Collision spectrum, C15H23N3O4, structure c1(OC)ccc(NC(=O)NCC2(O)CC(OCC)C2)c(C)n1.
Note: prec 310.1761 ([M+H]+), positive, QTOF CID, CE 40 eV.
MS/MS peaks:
# strong, above 30% of base peak
165.067
# medium, 5-30%
150.044 / 133.041 / 124.064
# weak, below 5%
139.088 / 122.048 / 105.046 / 82.066
Ion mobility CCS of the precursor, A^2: 177.7
